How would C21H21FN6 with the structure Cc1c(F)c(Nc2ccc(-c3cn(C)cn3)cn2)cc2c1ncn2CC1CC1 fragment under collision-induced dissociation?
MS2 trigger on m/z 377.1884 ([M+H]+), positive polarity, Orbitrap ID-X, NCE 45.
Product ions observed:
55.0542 = 0.146 "C4H7+", 173.0823 = 0.377 "C9H9N4+", 302.1273 = 0.421 "C17H14N6+", 303.1352 = 1.000 "C17H15N6+", 307.1101 = 0.209 "C16H12FN6+", 315.1352 = 0.378 "C18H15N6+", 316.1429 = 0.151 "C18H16N6+", 321.1259 = 0.097 "C17H14FN6+", 323.1414 = 0.363 "C17H16FN6+", 335.1413 = 0.139 "C18H16FN6+", 357.1818 = 0.541 "C21H21N6+", 377.1885 = 0.348 "C21H22FN6+"
